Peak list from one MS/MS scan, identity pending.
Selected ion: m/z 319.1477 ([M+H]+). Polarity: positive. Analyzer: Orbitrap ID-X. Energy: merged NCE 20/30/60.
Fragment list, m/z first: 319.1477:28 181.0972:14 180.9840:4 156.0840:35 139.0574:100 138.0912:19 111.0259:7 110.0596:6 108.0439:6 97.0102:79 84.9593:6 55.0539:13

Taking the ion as [M+H]+, the neutral mass is 319.1477 - 1.0073 = 318.1404 Da.
Got 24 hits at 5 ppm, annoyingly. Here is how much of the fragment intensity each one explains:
C17H22N2O2S +0.7 ppm, 97%
C10H22N8S2 -1.4 ppm, 86%
C14H23FN2O3S -2.9 ppm, 97%
Candidate C17H22N2O2S preferred (+0.7 ppm, RDBE 8); candidates such as C14H23FN2O3S achieve the same coverage only with more heteroatom kinds.
What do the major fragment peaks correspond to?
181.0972 C9H13N2O2+, loss of C8H10S
156.0840 C8H14NS+, loss of C9H9NO2
139.0574 C8H11S+, loss of C9H12N2O2
138.0912 C8H12NO+, loss of C9H11NOS
55.0539 C4H7+, loss of C13H16N2O2S
Portions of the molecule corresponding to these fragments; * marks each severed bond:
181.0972 *NC(=O)Nc1ccc(OCC)cc1
156.0840 *NCC(C)(C)c1ccsc1
139.0574 *CC(C)(C)c1ccsc1
138.0912 *Nc1ccc(OCC)cc1
Solution: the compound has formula C17H22N2O2S and SMILES O(CC)c1ccc(NC(=O)NCC(C)(C)c2ccsc2)cc1.
